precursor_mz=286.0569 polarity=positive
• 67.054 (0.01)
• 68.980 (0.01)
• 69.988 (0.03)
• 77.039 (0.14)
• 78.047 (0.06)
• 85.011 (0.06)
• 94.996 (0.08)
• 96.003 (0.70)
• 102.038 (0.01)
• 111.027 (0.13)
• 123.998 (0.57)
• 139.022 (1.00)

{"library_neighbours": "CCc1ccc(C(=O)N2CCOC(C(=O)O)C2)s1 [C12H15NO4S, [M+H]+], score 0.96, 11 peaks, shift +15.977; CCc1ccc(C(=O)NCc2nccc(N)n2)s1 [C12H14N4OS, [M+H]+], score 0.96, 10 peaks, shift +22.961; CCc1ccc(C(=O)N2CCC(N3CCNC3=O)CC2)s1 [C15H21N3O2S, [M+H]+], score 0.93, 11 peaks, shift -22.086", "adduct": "[M+H]+", "neutral_mass": "285.0493", "formula": "C12H15NO3S2", "fragments": "139.022 C7H7OS+, 123.998 C6H4OS+, 111.027 C6H7S+, 96.003 C5H4S+, 94.996 C5H3S+", "groups": "carboxylic acid; amide; thioether; thiophene", "smiles": "CCc1ccc(C(=O)NC2(C(=O)O)CCSC2)s1", "instrument": "Bruker timsTOF Pro 2", "collision_energy": "60 eV", "ccs": "160.7"}
